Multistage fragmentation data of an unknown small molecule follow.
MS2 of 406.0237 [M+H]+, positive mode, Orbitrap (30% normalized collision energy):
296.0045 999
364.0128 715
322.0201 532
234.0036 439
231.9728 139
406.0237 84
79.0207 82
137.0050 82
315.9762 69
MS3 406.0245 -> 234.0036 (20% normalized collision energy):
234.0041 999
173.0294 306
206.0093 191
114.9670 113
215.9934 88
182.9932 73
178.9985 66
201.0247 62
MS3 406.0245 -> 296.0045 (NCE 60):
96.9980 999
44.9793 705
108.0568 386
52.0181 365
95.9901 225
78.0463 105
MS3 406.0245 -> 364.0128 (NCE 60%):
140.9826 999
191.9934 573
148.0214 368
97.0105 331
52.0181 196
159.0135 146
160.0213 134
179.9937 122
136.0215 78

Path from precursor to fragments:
C18H16NO4S3+ -(C7H8O3S)-> C11H8NOS2+
C18H16NO4S3+ -(C6H6S)-> C12H10NO4S2+
C18H16NO4S3+ -(C2H2O)-> C16H14NO3S3+
Formula	C18H15NO4S3
Class	Thienopyridines
Smiles	COc1ccc(S(=O)(=O)c2csc3c2NC(=O)CC3c2ccsc2)cc1
